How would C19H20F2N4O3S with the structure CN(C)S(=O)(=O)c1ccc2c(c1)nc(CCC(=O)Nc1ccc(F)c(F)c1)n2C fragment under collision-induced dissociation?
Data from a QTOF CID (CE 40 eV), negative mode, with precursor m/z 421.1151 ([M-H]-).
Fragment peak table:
128.0320(1000)(C6H4F2N-)  156.0695(342)  182.0420(236)(C9H6F2NO-)  220.0313(284)  239.0662(303)  253.0780(186)  264.0799(893)  292.0701(217)  313.1043(257)
CCS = 210.8
